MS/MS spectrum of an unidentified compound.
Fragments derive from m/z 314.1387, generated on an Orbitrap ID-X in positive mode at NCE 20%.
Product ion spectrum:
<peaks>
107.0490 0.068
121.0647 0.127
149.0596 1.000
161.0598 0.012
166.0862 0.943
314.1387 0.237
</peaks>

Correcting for [M+H]+, the parent compound comes out at 314.1387 - 1.0073 = 313.1314 Da.
Exam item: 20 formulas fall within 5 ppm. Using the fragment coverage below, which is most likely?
C18H19NO4 0.0 ppm, 100%
C11H19N7O2S -2.1 ppm, 100%
C13H20ClN5O2 +2.8 ppm, 100%
C12H20N5O3P +3.3 ppm, 100%
Result: C18H19NO4 (0.0 ppm, RDBE 10). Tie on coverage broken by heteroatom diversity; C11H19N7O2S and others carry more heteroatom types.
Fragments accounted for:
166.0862 C9H12NO2+, loss of C9H8O2
149.0596 C9H9O2+, loss of C9H11NO2
121.0647 C8H9O+, loss of C10H11NO3
107.0490 C7H7O+, loss of C11H13NO3; hydroxybenzyl
Putative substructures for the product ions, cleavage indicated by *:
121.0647 *c1ccccc1CCO
107.0490 *C(=O)c1ccccc1*
Answer: C18H19NO4, c1(CCO)ccccc1C(=O)NCCc1ccc2c(c1)OCO2
